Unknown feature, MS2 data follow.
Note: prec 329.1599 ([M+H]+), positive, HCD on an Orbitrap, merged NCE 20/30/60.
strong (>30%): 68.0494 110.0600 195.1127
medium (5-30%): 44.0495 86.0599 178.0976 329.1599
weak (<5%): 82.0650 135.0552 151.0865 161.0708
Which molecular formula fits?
C17H20N4O3
Suggested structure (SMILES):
Cc1noc(C)c1CCC(=O)NCCn1cc(-c2ccco2)cn1
